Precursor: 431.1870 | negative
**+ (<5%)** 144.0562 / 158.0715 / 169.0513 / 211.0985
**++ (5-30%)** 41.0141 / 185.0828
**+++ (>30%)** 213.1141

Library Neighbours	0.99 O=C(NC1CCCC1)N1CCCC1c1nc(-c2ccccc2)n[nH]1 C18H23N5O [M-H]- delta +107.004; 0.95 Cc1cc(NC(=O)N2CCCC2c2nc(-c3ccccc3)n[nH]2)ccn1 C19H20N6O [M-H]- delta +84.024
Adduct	[M-H]-
Neutral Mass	432.1944
Formula	C20H28N6O3S
Precursor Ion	C20H27N6O3S-
Fragments	41.0141 CHN2-
Smiles	CCS(=O)(=O)N1CCC(NC(=O)N2CCCC2c2nc(-c3ccccc3)n[nH]2)CC1
Instrument	Orbitrap ID-X
Collision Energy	NCE 60%
